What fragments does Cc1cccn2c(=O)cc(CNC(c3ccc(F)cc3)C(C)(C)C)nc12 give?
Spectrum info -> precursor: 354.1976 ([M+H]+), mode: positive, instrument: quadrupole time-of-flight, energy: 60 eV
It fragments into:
m/e: 77.040 83.030 92.050 103.055 109.046 123.061 145.077 161.072 173.071 190.098
rel_int: 0.05 0.06 0.03 0.31 1.00 0.32 0.08 0.17 0.05 0.03
label: - - - - [C7H6F+] [C8H8F+] - [C9H9N2O+] [C10H9N2O+] [C10H12N3O+]
